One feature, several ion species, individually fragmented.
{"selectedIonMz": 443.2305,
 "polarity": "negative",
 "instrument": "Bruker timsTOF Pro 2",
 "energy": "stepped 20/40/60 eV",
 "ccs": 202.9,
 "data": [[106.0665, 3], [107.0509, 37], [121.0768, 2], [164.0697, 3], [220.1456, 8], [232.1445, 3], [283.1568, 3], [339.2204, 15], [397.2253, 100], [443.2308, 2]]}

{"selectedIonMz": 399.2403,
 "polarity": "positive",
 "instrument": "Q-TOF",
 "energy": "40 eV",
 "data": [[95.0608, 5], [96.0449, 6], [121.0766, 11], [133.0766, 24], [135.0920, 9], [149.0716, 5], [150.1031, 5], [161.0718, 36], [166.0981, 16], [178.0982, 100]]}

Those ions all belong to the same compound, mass 398.2323 from 443.2305 as [M+HCOO]-, 398.2330 from 399.2403 as [M+H]+.
1. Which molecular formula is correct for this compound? C22H30N4O3
2. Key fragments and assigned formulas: from the [M+HCOO]- precursor, 397.2253 C22H29N4O3-; 339.2204 C20H27N4O-; 220.1456 C12H18N3O-; 107.0509 C7H7O-
3. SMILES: C1(=O)CC(CNC(=O)COc2ccccc2C)C(c2cnn(C)c2)N1C(C)(C)C
